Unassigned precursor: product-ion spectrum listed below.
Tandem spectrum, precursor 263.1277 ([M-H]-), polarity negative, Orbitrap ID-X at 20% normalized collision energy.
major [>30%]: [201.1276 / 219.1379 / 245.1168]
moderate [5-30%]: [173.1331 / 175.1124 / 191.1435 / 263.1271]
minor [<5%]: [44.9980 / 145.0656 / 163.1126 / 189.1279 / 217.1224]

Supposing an [M-H]- ion, M works out to 263.1277 + 1.0073 = 264.1350 Da.
7 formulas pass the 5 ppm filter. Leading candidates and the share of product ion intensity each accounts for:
C9H21N4O3P -0.6 ppm, 60%
C10H21ClN4O2 -1.2 ppm, 57%
C8H17FN6O3 +1.4 ppm, 36%
C13H22F2OS -3.7 ppm, 31%
C15H20O4 -4.5 ppm, 100%
best_formula=C15H20O4 ppm_error=-4.5 rdbe=6
Can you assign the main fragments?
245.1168 C15H17O3-, loss of water (H2O)
219.1379 C14H19O2-, loss of carbon dioxide (CO2)
217.1224 C14H17O2-, loss of formic acid (or H2O + CO) (CH2O2)
201.1276 C14H17O-, loss of CH2O3
191.1435 C13H19O-, loss of C2O3
189.1279 C13H17O-, loss of C2H2O3
175.1124 C12H15O-, loss of C3H4O3
173.1331 C13H17-, loss of C2H2O4
44.9980 CHO2-, loss of C14H18O2
Substructures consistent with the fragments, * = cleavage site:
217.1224 *C(=O)C1=C(*)C(O)C2CC(C)(C)CC2=C(C)C1
191.1435 *C1=C(*)C(O)C2CC(C)(C)CC2=C(C)C1
189.1279 *C1=C(*)C(O)C2CC(C)(C)CC2=C(C)C1
Molecule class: Terpene lactones
Organism(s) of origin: Lactarius blennius
Verdict: Blennin B, formula C15H20O4, SMILES C12=C(C(O)OC1=O)C(O)C1CC(C)(C)CC1=C(C)C2.
